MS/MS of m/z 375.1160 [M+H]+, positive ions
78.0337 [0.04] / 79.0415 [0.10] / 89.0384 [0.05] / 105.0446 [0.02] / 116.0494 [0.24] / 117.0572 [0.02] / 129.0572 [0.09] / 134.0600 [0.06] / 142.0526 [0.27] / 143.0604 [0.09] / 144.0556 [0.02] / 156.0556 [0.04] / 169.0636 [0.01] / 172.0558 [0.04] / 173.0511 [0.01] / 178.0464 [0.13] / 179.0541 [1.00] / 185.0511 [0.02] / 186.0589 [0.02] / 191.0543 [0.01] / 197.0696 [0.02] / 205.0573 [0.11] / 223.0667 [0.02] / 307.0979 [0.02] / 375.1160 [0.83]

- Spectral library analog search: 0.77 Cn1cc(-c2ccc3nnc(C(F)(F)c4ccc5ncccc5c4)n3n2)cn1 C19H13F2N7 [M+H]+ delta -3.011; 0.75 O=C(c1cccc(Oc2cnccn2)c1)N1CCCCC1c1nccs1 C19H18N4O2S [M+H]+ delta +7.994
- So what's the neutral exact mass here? 374.1092
- Possible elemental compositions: C20H12F2N6 (-1.1 ppm), C8H19ClF4N6O4 (-1.4 ppm), C9H23ClN8O2S2 (+3.6 ppm), C11H20F2N4O6S (+4.2 ppm); 71 CHNOPSFCl formulas within 5 ppm
- Formula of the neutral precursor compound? C20H12F2N6
- Tentative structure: FC(F)(c1ccc2ncccc2c1)c1nnc2ccc(-c3ccncc3)nn12
- Which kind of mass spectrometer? Orbitrap ID-X
- Which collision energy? stepped or merged NCE 20/60
